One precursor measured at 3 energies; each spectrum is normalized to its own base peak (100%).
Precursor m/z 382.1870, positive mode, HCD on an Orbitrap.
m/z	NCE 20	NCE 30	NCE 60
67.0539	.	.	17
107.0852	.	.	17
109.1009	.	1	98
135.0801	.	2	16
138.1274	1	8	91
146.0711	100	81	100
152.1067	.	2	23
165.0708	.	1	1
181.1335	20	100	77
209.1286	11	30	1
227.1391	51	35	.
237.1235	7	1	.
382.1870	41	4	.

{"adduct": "[M+H]+", "fragments": "209.1286 C11H17N2O2+, 181.1335 C10H17N2O+, 152.1067 C9H14NO+, 146.0711 C8H8N3+, 138.1274 C9H16N+, 135.0801 C9H11O+, 109.1009 C8H13+, 107.0852 C8H11+", "formula": "C20H23N5O3", "smiles": "c1cc(NC(=O)CN2C(=O)NC3(CC(C)CC(C)C3)C2=O)cc2nccnc12"}
